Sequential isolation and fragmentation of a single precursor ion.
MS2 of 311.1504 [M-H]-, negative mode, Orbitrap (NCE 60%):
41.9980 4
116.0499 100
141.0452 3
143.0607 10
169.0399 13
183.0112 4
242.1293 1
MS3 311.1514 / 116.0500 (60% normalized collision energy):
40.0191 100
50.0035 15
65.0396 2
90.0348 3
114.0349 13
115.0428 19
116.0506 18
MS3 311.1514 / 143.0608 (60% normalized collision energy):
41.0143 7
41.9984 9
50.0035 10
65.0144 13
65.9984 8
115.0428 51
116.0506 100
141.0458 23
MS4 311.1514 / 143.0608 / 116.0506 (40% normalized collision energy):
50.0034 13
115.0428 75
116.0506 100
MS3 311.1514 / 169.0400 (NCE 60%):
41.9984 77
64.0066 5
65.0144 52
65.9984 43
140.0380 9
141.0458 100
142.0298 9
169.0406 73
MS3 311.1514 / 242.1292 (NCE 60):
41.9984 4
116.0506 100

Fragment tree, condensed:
C17H19N4O2-, minus C9H13N3O2 gives C8H6N-
C17H19N4O2-, minus C8H12N2O2 gives C9H7N2-, minus CHN gives C8H6N-
C17H19N4O2-, minus C7H14N2O gives C10H5N2O-
C17H19N4O2-, minus C3H3NO gives C14H16N3O-
1. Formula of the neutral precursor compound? C17H20N4O2
2. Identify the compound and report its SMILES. CC(=O)N1CCC(NC(=O)c2ccccc2-c2cn[nH]c2)CC1
3. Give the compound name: N-(1-acetylpiperidin-4-yl)-2-(1H-pyrazol-4-yl)benzamide
